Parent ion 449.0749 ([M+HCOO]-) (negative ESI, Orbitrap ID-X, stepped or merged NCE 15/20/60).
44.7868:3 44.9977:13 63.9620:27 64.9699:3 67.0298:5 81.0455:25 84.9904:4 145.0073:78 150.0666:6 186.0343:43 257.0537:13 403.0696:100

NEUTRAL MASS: 404.0766
FORMULA: C15H15F3N4O4S
FRAGMENTS: 403.0696 C15H14F3N4O4S-, 186.0343 C6H8N3O2S-, 145.0073 C4H5N2O2S-, 81.0455 C4H5N2-, 63.9620 O2S-
GROUPS: lactam; sulfonamide; benzene ring; imidazole; trifluoromethyl
SMILES: c1(OC(F)(F)F)cccc(N2CCC(NS(=O)(=O)c3cn(C)cn3)C2=O)c1
